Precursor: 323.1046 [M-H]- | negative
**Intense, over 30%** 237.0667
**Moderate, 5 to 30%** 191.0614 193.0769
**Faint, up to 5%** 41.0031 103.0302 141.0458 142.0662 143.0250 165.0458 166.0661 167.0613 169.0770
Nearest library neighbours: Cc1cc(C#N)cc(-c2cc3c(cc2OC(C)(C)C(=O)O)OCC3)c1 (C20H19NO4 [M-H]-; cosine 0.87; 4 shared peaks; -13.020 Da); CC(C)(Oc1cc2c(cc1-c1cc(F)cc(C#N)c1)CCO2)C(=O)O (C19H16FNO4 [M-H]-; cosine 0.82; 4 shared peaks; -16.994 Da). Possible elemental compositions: C10H18ClFN6O3 (+1.8 ppm), C9H18FN6O4P (+2.3 ppm), C18H16N2O4 (+2.7 ppm); 29 CHNOPSFCl formulas within 5 ppm. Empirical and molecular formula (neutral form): C18H16N2O4. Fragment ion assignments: 237.0667 C14H9N2O2-; 193.0769 C13H9N2-; 191.0614 C13H7N2-. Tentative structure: CC(C)(Oc1cc2c(cc1-c1cncc(C#N)c1)CCO2)C(=O)O. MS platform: Orbitrap ID-X, MSn scans merged into one pseudo-MS2. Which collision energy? stepped or merged NCE 15/20/40/60.
